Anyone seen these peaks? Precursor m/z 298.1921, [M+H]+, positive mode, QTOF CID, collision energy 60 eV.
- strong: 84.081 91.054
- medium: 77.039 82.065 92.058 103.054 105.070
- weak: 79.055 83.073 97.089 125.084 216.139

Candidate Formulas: C15H24FN3O2 (-1.5 ppm), C18H23N3O (+2.4 ppm), C13H29FNO3P (-7.0 ppm); 15 CHNOPSFCl formulas within 10 ppm
Formula: C18H23N3O
Precursor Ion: C18H24N3O+
Groups: amide, benzene ring, pyrrolidine, imidazole
Smiles: Cc1nccn1CC1CCCN1C(=O)CCc1ccccc1
